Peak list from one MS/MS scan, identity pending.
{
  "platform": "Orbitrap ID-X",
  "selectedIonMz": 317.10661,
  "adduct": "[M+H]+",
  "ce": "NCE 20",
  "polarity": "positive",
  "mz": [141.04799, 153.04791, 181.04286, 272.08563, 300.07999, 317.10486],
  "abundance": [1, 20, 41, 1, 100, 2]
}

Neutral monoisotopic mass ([M+H]+): 317.10661 - 1.0073 = 316.0993 Da
Within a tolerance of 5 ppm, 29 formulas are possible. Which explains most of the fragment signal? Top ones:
C15H16N4O2S -0.2 ppm, 100%
C9H15F3N4O5 -0.4 ppm, 62%
C14H18ClFN2O3 +1.1 ppm, 98%
C7H18ClFN8OS -1.1 ppm, 88%
C11H19ClF2N2O4 -2.6 ppm, 99%
Of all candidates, C15H16N4O2S explains the product ions best (-0.2 ppm, RDBE 10).
Working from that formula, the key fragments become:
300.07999 C15H14N3O2S+, loss of ammonia (H3N)
181.04286 C8H9N2OS+, loss of C7H8N2O
153.04791 C7H9N2S+, loss of C8H8N2O2
Substructure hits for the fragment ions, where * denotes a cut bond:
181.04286 *C(=O)CSc1nc(C)cc(C)n1
153.04791 *CSc1nc(C)cc(C)n1
Our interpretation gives N-(3-cyano-4,5-dimethyl-2-furyl)-2-[(4,6-dimethyl-2-pyrimidinyl)sulfanyl]acetamide (C15H16N4O2S): Cc1cc(C)nc(SCC(=O)Nc2oc(C)c(C)c2C#N)n1
